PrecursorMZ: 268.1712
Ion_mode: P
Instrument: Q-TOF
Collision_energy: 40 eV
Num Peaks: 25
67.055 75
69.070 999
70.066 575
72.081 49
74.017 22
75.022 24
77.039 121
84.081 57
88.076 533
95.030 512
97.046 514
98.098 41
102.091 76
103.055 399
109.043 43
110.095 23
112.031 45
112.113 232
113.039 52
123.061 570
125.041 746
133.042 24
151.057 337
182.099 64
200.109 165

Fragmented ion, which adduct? [M+H]+. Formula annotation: C15H22FNO2. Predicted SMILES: CC(C1CC1)N(C)CC(O)COc1ccc(F)cc1.
